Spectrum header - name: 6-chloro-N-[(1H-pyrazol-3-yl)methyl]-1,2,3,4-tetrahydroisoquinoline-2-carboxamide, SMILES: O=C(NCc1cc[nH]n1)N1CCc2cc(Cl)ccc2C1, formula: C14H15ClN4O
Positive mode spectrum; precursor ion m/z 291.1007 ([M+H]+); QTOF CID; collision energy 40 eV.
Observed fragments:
5–30 %: m/z 116.063 139.032
> 30 %: m/z 81.046 151.032 159.069 168.058 176.027 194.037
CCS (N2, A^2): 169.0
